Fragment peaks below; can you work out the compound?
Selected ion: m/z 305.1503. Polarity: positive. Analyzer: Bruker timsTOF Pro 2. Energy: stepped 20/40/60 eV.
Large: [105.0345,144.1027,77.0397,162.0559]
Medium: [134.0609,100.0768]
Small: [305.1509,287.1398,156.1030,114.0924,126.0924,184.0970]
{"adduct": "[M+H]+", "neutral_mass": "304.1423", "precursor_ion": "C16H21N2O4+", "fragments": "144.1027 C7H14NO2+; 105.0345 C7H5O+; 77.0397 C6H5+", "diagnostic_ions": "105.0345 = benzoyl; 100.0768 = methylene-morpholinium; 77.0397 = phenyl", "formula": "C16H20N2O4", "rdbe": "8", "groups": "amide, benzene ring, morpholine", "smiles": "O=C(NCC(=O)N1CCOC2COCCC21)c1ccccc1"}
